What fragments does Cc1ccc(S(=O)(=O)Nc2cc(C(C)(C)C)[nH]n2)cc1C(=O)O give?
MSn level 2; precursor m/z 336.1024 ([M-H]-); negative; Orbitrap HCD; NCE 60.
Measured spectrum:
Large [>30%]: 63.9619 [O2S-]	138.1030 [C7H12N3-]. Medium [5-30%]: 91.0547 [C7H7-]	135.0445 [C8H7O2-]	155.0166 [C7H7O2S-]. Small [<5%]: 107.0496 [C7H7O-]	184.0542 [C7H10N3OS-].
